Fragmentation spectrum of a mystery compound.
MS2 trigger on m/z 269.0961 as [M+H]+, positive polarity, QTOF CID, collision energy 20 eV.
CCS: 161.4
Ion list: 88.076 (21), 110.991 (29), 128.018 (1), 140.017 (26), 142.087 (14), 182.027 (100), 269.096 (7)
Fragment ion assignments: 182.027 C8H8NO2S+; 142.087 C7H12NO2+; 140.017 C6H6NOS+; 110.991 C5H3OS+; 88.076 C4H10NO+. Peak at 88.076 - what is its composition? C4H10NO+. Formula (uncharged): C12H16N2O3S. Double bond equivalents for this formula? 6. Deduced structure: O=C(NCCC(=O)N1CCOCC1)c1cccs1.
